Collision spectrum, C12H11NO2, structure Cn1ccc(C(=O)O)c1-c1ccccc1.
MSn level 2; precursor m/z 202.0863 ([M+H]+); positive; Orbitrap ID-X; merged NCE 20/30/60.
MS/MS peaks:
>30%: 115.0540 143.0728 [C10H9N+] 158.0963 [C11H12N+] 184.0756 [C12H10NO+] | 5-30%: 91.0540 116.0618 128.0618 129.0697 154.0648 [C11H8N+] 156.0806 [C11H10N+] 202.0862 [C12H12NO2+] | <5%: 53.0384 117.0572 117.0698 155.0728 [C11H9N+] 169.0521 [C11H7NO+]
